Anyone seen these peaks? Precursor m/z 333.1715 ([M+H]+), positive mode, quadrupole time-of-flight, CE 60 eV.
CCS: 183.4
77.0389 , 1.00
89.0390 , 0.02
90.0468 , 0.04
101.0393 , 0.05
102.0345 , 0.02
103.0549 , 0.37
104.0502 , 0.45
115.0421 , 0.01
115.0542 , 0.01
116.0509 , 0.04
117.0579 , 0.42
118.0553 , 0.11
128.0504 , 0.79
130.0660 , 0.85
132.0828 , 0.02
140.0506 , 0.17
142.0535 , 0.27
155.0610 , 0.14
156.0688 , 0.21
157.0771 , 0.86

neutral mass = 332.1637
candidate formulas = C14H25ClF4N2 (0.0 ppm), C17H29FOS2 (-0.5 ppm), C20H20N4O (+1.5 ppm), C19H24O5 (+5.6 ppm); 42 CHNOPSFCl formulas within 10 ppm
formula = C20H20N4O
diagnostic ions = 77.0389 = phenyl
groups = amide, tertiary amine, benzene ring, pyrazole
smiles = NC(=O)C1Cc2ccccc2CN1Cc1cnn(-c2ccccc2)c1
name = 2-[(1-phenyl-1H-pyrazol-4-yl)methyl]-1,2,3,4-tetrahydroisoquinoline-3-carboxamide
